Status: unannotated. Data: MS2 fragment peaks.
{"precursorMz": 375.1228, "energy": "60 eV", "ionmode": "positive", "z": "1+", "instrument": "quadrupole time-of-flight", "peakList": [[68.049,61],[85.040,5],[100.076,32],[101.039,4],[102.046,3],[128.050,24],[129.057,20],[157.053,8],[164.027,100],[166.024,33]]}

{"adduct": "[M+H]+", "neutral_mass": "374.1146", "precursor_ion": "C18H20ClN4O3+", "fragments": "164.027 C9H7ClN+; 129.057 C9H7N+; 128.050 C9H6N+; 101.039 C8H5+; 100.076 C5H10NO+; 85.040 C3H5N2O+; 68.049 C4H6N+", "formula": "C18H19ClN4O3", "rdbe": "11", "groups": "amide, methoxy, benzene ring, indole, pyrrolidine, aryl chloride", "smiles": "COC1CC(c2nnc(C)o2)N(C(=O)Cc2c[nH]c3cc(Cl)ccc23)C1", "name": "2-(6-chloro-1H-indol-3-yl)-1-[(2R,4R)-4-methoxy-2-(5-methyl-1,3,4-oxadiazol-2-yl)pyrrolidin-1-yl]ethan-1-one"}
